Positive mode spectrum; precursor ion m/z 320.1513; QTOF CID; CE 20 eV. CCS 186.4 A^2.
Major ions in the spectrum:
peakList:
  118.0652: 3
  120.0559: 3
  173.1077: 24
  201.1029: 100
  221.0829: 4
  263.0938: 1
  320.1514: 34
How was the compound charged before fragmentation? [M+H]+
Monoisotopic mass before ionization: 319.1433
Elemental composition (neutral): C18H17N5O
Report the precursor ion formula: C18H18N5O+
Give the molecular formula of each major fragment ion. 221.0829 C13H9N4+, 201.1029 C12H13N2O+, 173.1077 C11H13N2+, 118.0652 C8H8N+
Which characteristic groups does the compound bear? lactam, nitrile, pyridine
SMILES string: N#Cc1ccc(NC2CC(=O)N(C3CC3)C2c2cccnc2)nc1
